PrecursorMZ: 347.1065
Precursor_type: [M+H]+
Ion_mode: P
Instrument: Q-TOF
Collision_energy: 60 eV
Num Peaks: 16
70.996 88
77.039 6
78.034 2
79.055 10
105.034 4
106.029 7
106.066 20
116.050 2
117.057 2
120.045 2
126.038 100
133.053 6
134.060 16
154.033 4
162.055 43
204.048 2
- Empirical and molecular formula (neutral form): C17H18N2O4S
- Structure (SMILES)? c1(C(=O)OC)cccc2c1OCCN2C(=O)Cc1csc(CC)n1
